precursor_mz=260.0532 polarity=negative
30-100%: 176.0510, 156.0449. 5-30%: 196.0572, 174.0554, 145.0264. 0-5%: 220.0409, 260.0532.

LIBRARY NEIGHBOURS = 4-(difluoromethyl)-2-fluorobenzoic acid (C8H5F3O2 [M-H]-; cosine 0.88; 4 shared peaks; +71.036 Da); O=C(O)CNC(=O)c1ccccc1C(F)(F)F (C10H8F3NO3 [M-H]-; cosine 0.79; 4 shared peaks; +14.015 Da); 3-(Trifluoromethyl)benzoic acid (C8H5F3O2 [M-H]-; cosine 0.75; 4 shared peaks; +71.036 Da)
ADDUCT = [M-H]-
CANDIDATE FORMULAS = C9H15N3O2S2 (-0.4 ppm), C8H11N3O7 (+3.0 ppm), C11H10F3NO3 (-3.1 ppm), C7H16ClNO7 (-4.0 ppm), C6H16FN3O3S2 (-4.7 ppm); 17 CHNOPSFCl formulas within 5 ppm
FORMULA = C11H10F3NO3
FRAGMENTS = 196.0572 C10H8F2NO-, 176.0510 C10H7FNO-, 174.0554 C10H8NO2-, 156.0449 C10H6NO-, 145.0264 C7H4F3-
GROUPS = carboxylic acid, amide, benzene ring, trifluoromethyl
SMILES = CN(CC(=O)O)C(=O)c1cccc(C(F)(F)F)c1
INSTRUMENT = Orbitrap ID-X
COLLISION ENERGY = NCE 30
